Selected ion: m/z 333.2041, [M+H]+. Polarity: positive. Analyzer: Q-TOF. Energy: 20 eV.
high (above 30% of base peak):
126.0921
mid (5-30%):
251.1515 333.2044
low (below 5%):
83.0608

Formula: C16H24N6O2
Groups: amide, tertiary amine, morpholine, imidazole, pyrazole
Smiles: CCN1CCOC(CNC(=O)Cc2ccn[nH]2)C1c1nccn1C
